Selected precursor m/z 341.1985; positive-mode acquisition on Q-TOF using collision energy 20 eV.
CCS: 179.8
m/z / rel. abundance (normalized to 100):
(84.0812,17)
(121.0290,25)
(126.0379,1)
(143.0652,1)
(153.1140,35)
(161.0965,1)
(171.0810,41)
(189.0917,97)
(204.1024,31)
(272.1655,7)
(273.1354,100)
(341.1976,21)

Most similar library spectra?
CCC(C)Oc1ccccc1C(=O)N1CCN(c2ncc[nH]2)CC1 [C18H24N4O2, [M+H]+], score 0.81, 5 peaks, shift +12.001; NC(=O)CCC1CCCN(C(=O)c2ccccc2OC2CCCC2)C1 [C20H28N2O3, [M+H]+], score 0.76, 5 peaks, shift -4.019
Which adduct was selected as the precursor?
[M+H]+
Assigned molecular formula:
C19H24N4O2
Molecular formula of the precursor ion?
C19H25N4O2+
Main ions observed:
273.1354 C14H17N4O2+; 189.0917 C12H13O2+; 171.0810 C12H11O+
Are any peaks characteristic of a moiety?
84.0812 = tetrahydropyridinium (piperidine type)
Can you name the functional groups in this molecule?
amide; benzene ring; piperidine
Compound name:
1-[2-(cyclopentyloxy)benzoyl]-3-(1H-1,2,4-triazol-1-yl)piperidine
Enter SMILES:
O=C(c1ccccc1OC1CCCC1)N1CCCC(n2cncn2)C1
